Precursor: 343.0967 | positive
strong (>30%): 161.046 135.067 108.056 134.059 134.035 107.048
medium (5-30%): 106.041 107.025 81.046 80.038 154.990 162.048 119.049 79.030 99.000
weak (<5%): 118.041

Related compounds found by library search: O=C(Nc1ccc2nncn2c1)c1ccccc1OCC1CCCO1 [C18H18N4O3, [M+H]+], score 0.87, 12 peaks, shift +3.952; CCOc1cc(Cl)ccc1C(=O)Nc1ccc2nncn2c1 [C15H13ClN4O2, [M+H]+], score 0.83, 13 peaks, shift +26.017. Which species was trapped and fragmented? [M+H]+. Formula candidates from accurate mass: C17H15ClN4O2 (+3.1 ppm), C9H16ClF5N4O2 (+3.6 ppm), C11H16F2N2O8 (+5.7 ppm), C18H10N6O2 (+8.5 ppm); 100 CHNOPSFCl formulas within 10 ppm. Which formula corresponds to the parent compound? C17H15ClN4O2. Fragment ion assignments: 161.046 C7H5N4O+, 135.067 C6H7N4+, 107.048 C7H7O+. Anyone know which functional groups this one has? amide; benzene ring; pyridine; aryl chloride. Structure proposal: O=C(Nc1ccc2nncn2c1)c1c(Cl)cccc1OCC1CC1. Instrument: Bruker timsTOF Pro 2. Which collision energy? 60 eV. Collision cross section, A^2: 184.6.
